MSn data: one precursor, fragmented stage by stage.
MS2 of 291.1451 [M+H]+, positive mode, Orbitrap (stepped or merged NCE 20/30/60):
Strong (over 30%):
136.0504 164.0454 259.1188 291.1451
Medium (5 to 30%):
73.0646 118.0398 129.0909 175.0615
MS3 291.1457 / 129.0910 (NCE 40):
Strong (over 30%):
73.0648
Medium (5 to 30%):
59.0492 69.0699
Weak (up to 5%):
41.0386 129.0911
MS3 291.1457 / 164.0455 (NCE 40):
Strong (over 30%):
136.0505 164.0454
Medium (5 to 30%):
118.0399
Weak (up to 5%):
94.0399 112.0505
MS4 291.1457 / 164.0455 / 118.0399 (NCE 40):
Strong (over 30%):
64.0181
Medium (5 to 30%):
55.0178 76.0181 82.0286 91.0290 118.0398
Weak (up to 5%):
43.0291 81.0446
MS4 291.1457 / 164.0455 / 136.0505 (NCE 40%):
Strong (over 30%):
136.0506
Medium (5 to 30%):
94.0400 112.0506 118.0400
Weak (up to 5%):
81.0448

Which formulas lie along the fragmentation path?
C14H19N4O3+, minus C7H6N4O gives C7H13O2+
Q: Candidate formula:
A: C14H18N4O3
Q: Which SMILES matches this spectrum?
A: COC(=O)C(C)(C)CCNC(=O)c1ccnc2nc[nH]c12
